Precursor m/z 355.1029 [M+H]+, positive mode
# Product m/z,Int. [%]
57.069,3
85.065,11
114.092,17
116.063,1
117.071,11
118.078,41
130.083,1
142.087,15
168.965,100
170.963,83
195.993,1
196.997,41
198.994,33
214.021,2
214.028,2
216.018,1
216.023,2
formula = C16H23BrN2O2
precursor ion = C16H24BrN2O2+
rdbe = 6
smiles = CC(Cc1ccc(Br)cc1)NC(=O)CNC(=O)C(C)(C)C
instrument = Bruker timsTOF Pro 2
collision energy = 40 eV
ccs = 175.1
